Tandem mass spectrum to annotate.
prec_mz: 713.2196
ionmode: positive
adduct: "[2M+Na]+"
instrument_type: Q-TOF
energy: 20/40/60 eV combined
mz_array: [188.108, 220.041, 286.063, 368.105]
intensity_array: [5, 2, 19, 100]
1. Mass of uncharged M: 345.1147
2. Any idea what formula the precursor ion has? C34H38N6NaO6S2+
3. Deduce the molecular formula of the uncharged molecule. C17H19N3O3S
4. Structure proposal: COc1ccc(-c2noc(C3CSCN3C(=O)C3CCC3)n2)cc1
